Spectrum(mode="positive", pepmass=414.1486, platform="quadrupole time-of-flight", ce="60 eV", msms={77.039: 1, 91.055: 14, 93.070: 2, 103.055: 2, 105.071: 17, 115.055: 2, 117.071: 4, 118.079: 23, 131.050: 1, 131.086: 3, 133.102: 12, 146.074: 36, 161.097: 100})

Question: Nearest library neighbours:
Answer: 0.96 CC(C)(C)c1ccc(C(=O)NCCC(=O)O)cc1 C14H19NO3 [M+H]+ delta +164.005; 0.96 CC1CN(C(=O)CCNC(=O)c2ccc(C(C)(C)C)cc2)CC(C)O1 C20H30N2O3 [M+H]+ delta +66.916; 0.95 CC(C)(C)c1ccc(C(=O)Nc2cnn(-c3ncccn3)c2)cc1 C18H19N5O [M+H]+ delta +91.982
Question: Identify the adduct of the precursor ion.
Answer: [M+H]+
Question: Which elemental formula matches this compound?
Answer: C21H23N3O4S
Question: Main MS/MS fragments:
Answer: 161.097 C11H13O+, 133.102 C10H13+, 131.086 C10H11+, 118.079 C9H10+, 117.071 C9H9+, 91.055 C7H7+
Question: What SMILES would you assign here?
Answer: Cc1ccc(S(=O)(=O)n2nc(OC(=O)c3ccc(C(C)(C)C)cc3)cc2N)cc1
